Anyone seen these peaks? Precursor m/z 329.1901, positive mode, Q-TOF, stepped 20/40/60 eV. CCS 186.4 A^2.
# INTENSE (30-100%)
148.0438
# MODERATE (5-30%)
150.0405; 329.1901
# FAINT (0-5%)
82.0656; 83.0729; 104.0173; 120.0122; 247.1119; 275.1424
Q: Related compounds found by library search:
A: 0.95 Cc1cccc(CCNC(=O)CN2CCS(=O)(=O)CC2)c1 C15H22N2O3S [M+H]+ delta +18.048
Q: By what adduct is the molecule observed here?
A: [M+H]+
Q: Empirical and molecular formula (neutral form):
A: C16H28N2O3S
Q: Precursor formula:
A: C16H29N2O3S+
Q: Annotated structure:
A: O=C(CN1CCS(=O)(=O)CC1)N(CC1CC1)C1CCCCC1
Q: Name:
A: N-cyclohexyl-N-(cyclopropylmethyl)-2-(1,1-dioxo-1lambda6-thiomorpholin-4-yl)acetamide
